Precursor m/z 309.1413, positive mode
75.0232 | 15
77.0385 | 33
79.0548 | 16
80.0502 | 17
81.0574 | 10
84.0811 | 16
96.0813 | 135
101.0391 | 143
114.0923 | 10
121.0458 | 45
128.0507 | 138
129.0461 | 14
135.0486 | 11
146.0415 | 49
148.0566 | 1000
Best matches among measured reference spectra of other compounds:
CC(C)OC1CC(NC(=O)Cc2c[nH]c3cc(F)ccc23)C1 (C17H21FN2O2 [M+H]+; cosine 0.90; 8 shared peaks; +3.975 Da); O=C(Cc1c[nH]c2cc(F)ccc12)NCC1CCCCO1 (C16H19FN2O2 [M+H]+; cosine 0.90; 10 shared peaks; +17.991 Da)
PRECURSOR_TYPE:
[M+H]+
Exact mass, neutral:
308.1336
Candidate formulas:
C16H18F2N2O2 (+1.3 ppm), C11H16N8O3 (-1.7 ppm), C10H21ClN6O3 (-7.6 ppm); 33 CHNOPSFCl formulas within 10 ppm
Formula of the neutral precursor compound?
C16H18F2N2O2
Assign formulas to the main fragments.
128.0507 C6H7FNO+; 101.0391 C8H5+; 96.0813 C6H10N+
Are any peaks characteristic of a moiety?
77.0385 = phenyl
Structure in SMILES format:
C1CCC(F)(CO)CN1C(=O)Cc1c[nH]c2cc(F)ccc12
MS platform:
Bruker timsTOF Pro 2
CE:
60 eV
Collision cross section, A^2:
170.5
